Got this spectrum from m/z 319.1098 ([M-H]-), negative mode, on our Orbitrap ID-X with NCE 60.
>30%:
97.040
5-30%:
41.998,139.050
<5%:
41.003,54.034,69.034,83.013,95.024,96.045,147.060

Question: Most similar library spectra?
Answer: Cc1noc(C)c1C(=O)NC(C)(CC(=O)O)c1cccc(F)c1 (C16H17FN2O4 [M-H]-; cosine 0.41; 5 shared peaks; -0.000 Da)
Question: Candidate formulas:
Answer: C16H17FN2O4 (-0.5 ppm), C8H19ClF2N6O3 (-1.4 ppm), C9H23ClFN4O3P (-3.0 ppm), C17H18F2N2S (+3.7 ppm), C10H21N6O2PS (-4.2 ppm); 30 CHNOPSFCl formulas within 5 ppm
Question: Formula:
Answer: C16H17FN2O4
Question: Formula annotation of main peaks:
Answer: 41.998 CNO-
Question: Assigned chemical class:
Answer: Benzene and substituted derivatives / Halobenzenes
Question: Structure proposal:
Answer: COC(=O)C1C(c2cccc(F)c2)c2c([nH][nH]c2=O)CC1(C)O
Question: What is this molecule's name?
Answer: methyl 4-(3-fluorophenyl)-3,6-dihydroxy-6-methyl-4,5,6,7-tetrahydro-1H-indazole-5-carboxylate
